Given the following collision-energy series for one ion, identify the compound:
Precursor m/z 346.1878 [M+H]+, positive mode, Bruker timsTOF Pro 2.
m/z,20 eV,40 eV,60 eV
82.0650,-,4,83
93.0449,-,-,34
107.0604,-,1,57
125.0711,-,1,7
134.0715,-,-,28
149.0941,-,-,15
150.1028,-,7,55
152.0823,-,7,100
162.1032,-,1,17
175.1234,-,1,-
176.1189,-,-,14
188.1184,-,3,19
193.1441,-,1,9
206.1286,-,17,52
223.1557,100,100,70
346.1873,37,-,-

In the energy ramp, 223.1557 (C11H19N4O+) starts as the base peak and 152.0823 (C7H10N3O+) ends as it.
1. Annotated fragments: 223.1557 C11H19N4O+, 206.1286 C11H16N3O+, 188.1184 C11H14N3+, 176.1189 C10H14N3+, 162.1032 C9H12N3+, 152.0823 C7H10N3O+, 150.1028 C8H12N3+, 134.0715 C7H8N3+
2. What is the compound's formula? C17H23N5O3
3. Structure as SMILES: CCc1oncc1C(=O)NC1CCN(c2cc(C)nc(CO)n2)CC1
